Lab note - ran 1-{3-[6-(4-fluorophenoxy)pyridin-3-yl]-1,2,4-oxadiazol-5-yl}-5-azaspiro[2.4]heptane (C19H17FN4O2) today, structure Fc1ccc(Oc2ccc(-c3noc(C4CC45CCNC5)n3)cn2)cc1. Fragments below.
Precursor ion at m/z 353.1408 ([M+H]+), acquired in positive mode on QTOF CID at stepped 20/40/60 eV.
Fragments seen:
230.0731 100 C12H9FN3O+
353.1414 87 C19H18FN4O2+
124.0763 43
70.0653 34 C4H8N+
231.0687 24
284.0832 23 C15H11FN3O2+
324.1148 12 C18H15FN3O2+
68.0498 11 C4H6N+
118.0403 11 C6H4N3+
215.0622 9
96.0809 8 C6H10N+
106.0653 6
91.0291 5 C5H3N2+
